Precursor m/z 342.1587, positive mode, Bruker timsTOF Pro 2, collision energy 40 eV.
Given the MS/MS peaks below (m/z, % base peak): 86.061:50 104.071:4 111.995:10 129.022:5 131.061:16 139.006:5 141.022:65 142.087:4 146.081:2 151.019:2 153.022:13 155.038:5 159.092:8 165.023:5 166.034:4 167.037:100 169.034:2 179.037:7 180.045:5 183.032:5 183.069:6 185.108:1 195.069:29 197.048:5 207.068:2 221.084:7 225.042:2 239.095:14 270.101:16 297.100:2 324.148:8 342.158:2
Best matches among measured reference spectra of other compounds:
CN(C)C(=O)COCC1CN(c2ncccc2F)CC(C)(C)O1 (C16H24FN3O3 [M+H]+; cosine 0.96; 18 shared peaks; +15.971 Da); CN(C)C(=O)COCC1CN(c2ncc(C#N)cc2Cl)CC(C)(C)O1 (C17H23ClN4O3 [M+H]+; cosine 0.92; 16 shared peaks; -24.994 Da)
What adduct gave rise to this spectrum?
[M+H]+
Calculate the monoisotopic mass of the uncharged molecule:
341.1506
Suggest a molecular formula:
C16H24ClN3O3
Ion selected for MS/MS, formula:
C16H25ClN3O3+
What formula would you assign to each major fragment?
270.101 C12H17ClN3O2+; 239.095 C12H16ClN2O+; 195.069 C10H12ClN2+; 167.037 C8H8ClN2+; 153.022 C7H6ClN2+; 141.022 C6H6ClN2+; 131.061 C8H7N2+; 86.061 C4H8NO+
Output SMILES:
CN(C)C(=O)COCC1CN(c2ncccc2Cl)CC(C)(C)O1
